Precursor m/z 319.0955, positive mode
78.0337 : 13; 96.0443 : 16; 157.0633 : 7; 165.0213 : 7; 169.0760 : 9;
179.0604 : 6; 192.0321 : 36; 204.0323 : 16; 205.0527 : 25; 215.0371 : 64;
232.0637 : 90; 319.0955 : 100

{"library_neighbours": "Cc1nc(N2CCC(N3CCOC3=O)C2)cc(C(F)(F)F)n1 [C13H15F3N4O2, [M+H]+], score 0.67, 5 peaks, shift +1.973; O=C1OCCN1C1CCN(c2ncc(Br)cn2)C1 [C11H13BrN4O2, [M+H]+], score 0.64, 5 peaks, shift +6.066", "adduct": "[M+H]+", "candidate_formulas": "C15H15ClN4O2 (-0.4 ppm), C8H15ClN10S (-2.6 ppm), C12H15F5O4 (-2.6 ppm), C18H13F3O2 (+4.6 ppm); 37 CHNOPSFCl formulas within 5 ppm", "formula": "C15H15ClN4O2", "fragments": "232.0637 C12H11ClN3+; 215.0371 C12H8ClN2+; 205.0527 C11H10ClN2+; 204.0323 C10H7ClN3+; 192.0321 C9H7ClN3+", "smiles": "O=C1OCCN1C1CCN(c2ncnc3ccc(Cl)cc23)C1", "name": "3-[1-(6-Chloroquinazolin-4-yl)pyrrolidin-3-yl]-1,3-oxazolidin-2-one", "instrument": "Orbitrap ID-X, MSn scans merged into one pseudo-MS2", "collision_energy": "merged NCE 20/40/60"}
